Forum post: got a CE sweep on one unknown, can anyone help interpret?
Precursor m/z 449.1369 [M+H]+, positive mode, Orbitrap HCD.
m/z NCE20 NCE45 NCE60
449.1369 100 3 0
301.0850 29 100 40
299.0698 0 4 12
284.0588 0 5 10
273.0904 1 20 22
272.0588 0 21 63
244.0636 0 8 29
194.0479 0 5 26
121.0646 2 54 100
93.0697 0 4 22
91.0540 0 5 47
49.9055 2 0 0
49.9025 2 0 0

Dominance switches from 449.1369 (C24H22ClN4O3+) to 121.0646 (C8H9O+) across the collision energy range.
Question: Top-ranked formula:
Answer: C24H21ClN4O3
Question: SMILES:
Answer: COc1ccccc1CC(=O)N1CCc2c(nc3cc(-c4ccccc4Cl)[nH]n3c2=O)C1
